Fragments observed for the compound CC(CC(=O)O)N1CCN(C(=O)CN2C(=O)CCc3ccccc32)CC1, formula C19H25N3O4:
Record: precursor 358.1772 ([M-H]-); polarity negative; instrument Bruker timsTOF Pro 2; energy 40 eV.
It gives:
128.0487	9	C9H6N-
130.0653	9	C9H8N-
160.0760	5	C10H10NO-
168.0455	8	C11H6NO-
171.1154	12	C8H15N2O2-
186.0560	100	C11H8NO2-
358.1811	11
